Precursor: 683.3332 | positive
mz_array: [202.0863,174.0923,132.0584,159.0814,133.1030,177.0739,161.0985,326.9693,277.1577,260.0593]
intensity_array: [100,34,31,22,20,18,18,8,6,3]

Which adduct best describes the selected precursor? [2M+H]+. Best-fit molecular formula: C20H23NO4. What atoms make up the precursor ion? C40H47N2O8+. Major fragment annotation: 174.0923 C11H12NO+, 159.0814 C11H11O+, 132.0584 C9H8O+. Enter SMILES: CCc1cccc(OCC(O)COc2ccc3c(c2)NC(=O)CC3)c1. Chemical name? 7-[3-(3-ethylphenoxy)-2-hydroxypropoxy]-1,2,3,4-tetrahydroquinolin-2-one. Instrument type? Bruker timsTOF Pro 2. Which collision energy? 60 eV. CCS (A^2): 236.0.
